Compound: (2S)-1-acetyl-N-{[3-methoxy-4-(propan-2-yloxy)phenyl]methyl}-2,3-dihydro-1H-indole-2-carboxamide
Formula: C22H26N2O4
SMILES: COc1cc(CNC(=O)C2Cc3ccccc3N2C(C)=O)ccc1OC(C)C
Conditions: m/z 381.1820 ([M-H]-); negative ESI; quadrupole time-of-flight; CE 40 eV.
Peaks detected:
s, >30%	116.051 / 136.053 / 150.056
m, 5-30%	121.029 / 122.059 / 144.045 / 165.091 / 339.171
w, <5%	77.040 / 105.036 / 118.065 / 121.036 / 122.037 / 135.035 / 278.105 / 281.093
